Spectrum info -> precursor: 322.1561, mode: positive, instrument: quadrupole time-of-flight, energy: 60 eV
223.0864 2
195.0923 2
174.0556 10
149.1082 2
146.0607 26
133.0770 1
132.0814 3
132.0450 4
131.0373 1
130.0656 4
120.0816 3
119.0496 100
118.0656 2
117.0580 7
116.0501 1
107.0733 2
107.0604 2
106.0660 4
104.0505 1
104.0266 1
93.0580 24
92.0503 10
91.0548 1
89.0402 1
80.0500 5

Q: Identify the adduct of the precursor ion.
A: [M+H]+
Q: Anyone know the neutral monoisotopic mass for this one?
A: 321.1477
Q: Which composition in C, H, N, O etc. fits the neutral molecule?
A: C19H19N3O2
Q: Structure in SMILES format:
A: COc1ccc2cc(C(=O)N(Cc3cccnc3)C3CC3)[nH]c2c1
